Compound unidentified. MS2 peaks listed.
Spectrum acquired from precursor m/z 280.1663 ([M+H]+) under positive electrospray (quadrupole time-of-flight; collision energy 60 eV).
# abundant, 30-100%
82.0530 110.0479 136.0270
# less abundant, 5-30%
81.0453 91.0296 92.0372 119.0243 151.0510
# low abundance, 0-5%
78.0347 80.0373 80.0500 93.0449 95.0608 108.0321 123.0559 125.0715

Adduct [M+H]+ -> M = 280.1663 - 1.0073 = 279.1590 Da
The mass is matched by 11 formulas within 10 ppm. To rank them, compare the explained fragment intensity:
C14H21N3O3 +2.6 ppm, 100%
C8H22N7O2P +6.3 ppm, 88%
C12H18FN7 -6.3 ppm, 35%
Final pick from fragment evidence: C14H21N3O3, at +2.6 ppm, RDBE 6.
Candidate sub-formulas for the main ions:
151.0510 C7H7N2O2+, loss of C7H15NO
136.0270 C6H4N2O2+, loss of C8H18NO
119.0243 C6H3N2O+, loss of C8H19NO2
110.0479 C5H6N2O+, loss of C9H16NO2
108.0321 C5H4N2O+, loss of C9H18NO2
92.0372 C5H4N2+, loss of C9H18NO3
91.0296 C5H3N2+, loss of C9H19NO3
82.0530 C4H6N2+, loss of C10H16NO3
81.0453 C4H5N2+, loss of C10H17NO3
Substructures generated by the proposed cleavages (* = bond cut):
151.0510 *C(=O)Nc1cccnc1OC
136.0270 *Oc1ncccc1NC(*)=O
119.0243 *C(=O)Nc1cccnc1*
110.0479 *Nc1cccnc1O*
The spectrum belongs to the C14H21N3O3 compound C1(CC)(NC(=O)Nc2cccnc2OC)CCOCC1.
